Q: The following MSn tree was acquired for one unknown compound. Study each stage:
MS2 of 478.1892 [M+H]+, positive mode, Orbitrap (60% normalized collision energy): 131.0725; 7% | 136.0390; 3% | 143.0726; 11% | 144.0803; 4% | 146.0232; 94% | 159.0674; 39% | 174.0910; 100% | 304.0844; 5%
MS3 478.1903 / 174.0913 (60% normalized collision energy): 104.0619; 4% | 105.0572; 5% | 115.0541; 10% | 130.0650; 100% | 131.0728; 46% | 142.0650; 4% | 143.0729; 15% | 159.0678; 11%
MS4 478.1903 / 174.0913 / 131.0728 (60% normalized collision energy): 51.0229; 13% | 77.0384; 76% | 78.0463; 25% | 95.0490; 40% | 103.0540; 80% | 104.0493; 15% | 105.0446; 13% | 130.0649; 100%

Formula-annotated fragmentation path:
C25H28N5O3S+, minus C14H16N4O2S gives C11H12NO+, minus C2H3O gives C9H9N+
formula	C25H27N5O3S
smiles	c1(C(=O)Nc2cccc(C(=O)NCCc3c[nH]c4ccc(OC)cc34)c2)nnc(CC(C)C)s1
name	N-(3-{[2-(5-METHOXY-1H-INDOL-3-YL)ETHYL]CARBAMOYL}PHENYL)-5-(2-METHYLPROPYL)-1,3,4-THIADIAZOLE-2-CARBOXAMIDE
